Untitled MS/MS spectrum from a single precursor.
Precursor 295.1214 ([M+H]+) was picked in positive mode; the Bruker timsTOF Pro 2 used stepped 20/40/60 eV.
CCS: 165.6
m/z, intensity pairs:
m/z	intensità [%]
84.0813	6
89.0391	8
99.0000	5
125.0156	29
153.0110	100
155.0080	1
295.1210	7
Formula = C15H19ClN2O2
Smiles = C1(N(C)C(=O)c2ccc(C)cc2Cl)CCCCNC1=O
